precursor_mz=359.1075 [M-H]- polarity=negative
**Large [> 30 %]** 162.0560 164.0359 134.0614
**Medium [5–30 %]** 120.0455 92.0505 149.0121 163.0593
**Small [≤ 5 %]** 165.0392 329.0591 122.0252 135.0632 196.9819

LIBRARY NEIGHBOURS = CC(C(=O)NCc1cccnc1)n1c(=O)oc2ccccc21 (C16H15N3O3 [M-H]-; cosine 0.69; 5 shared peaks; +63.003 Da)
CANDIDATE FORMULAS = C18H20N2O4S (+1.1 ppm), C19H16N6S (-2.6 ppm), C15H19ClF2N4O2 (-4.7 ppm), C14H22ClN4O3P (+8.3 ppm); 106 CHNOPSFCl formulas within 10 ppm
FORMULA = C18H20N2O4S
FRAGMENTS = 329.0591 C16H13N2O4S-; 162.0560 C9H8NO2-; 134.0614 C8H8NO-; 120.0455 C7H6NO-; 92.0505 C6H6N-
GROUPS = amide; methoxy; aniline nitrogen; sulfonamide; benzene ring
SMILES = COc1ccc(NC(C)=O)cc1S(=O)(=O)N1CCCc2ccccc21
INSTRUMENT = Bruker timsTOF Pro 2
COLLISION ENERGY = 40 eV
CCS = 182.0
